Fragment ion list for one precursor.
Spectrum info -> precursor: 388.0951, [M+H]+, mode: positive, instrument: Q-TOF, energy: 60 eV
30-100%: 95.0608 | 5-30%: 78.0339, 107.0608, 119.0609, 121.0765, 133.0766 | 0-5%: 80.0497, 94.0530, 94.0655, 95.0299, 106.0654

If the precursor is [M+H]+, then M = 388.0951 - 1.0073 = 387.0878 Da.
Accurate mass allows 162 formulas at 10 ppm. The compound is C16H16F3N3O3S (+3.6 ppm, 9 rings plus double bonds).
With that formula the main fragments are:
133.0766 C8H9N2+, loss of C8H8F3NO3S
121.0765 C7H9N2+, loss of C9H8F3NO3S
119.0609 C7H7N2+, loss of C9H10F3NO3S
107.0608 C6H7N2+, loss of C10H10F3NO3S
95.0608 C5H7N2+, loss of C11H10F3NO3S
94.0530 C5H6N2+, loss of C11H11F3NO3S
78.0339 C5H4N+, loss of C11H13F3N2O3S
Substructures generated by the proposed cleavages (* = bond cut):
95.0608 *N(*)c1ccccn1
94.0530 *N(*)c1ccccn1
78.0339 *c1ccccn1
Name: 1-(pyridin-2-yl)-4-[2-(trifluoromethoxy)benzenesulfonyl]piperazine; Formula: C16H16F3N3O3S; SMILES: c1ccnc(N2CCN(S(=O)(=O)c3ccccc3OC(F)(F)F)CC2)c1
